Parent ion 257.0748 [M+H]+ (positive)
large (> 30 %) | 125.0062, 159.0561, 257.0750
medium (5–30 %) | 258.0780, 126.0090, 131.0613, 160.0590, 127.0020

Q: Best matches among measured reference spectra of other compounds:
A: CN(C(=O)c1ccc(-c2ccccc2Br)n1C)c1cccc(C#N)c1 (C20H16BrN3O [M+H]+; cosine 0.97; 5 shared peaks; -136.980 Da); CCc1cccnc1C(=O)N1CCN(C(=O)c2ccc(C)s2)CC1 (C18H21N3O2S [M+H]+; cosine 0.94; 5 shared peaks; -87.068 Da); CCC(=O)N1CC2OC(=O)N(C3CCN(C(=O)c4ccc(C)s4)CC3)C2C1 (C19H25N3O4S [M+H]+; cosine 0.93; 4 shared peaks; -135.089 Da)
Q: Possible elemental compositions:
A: C14H12N2OS (+1.9 ppm), C9H7F3N6 (-3.5 ppm), C12H17O2PS (-4.5 ppm), C13H17ClOS (-5.2 ppm); 27 CHNOPSFCl formulas within 10 ppm
Q: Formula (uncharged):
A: C14H12N2OS
Q: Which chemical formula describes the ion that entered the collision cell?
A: C14H13N2OS+
Q: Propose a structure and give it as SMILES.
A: Cc1ccc(C(=O)N(C)c2cccc(C#N)c2)s1
Q: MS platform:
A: Bruker timsTOF Pro 2
Q: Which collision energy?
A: 20 eV
Q: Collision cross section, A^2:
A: 157.7
